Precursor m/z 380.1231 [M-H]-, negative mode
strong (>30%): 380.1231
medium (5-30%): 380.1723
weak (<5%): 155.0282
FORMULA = C18H18F3N3O3
SMILES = O=C(NCc1ccc(OC(F)(F)F)cc1)c1cncc(N2CCOCC2)c1
INSTRUMENT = Orbitrap ID-X
COLLISION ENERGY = NCE 20
